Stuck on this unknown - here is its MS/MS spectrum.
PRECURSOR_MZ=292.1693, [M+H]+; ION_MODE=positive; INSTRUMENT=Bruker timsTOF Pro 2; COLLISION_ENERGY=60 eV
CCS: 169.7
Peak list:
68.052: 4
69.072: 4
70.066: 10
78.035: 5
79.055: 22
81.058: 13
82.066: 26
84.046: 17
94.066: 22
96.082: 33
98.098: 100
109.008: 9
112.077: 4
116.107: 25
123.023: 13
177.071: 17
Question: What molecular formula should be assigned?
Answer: C12H25N3O3S
Question: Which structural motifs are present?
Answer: primary amine, sulfonamide, piperidine, morpholine
Question: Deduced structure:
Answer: CC1CN(S(=O)(=O)N2CCC(N)CC2C)CC(C)O1
